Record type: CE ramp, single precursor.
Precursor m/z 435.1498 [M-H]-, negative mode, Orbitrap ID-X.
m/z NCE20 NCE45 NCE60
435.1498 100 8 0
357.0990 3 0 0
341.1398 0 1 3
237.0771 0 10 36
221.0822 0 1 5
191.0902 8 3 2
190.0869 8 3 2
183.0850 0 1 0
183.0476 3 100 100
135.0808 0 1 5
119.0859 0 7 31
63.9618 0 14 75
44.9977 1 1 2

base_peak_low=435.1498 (C23H23N4O3S-); base_peak_high=183.0476 (C9H11O2S-)
Which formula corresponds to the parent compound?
C23H24N4O3S
SMILES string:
COc1ccc2nc(-c3ccc(C)c(NS(=O)(=O)c4cc(C)c(C)cc4C)c3)cn2n1
